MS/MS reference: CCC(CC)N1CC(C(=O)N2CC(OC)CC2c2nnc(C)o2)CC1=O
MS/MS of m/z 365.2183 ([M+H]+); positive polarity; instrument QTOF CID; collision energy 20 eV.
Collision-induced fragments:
mz,intensity
365.219,927
295.141,482
266.114,999
184.109,62
182.119,58
156.067,211
100.113,239
100.077,116
CCS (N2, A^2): 183.1
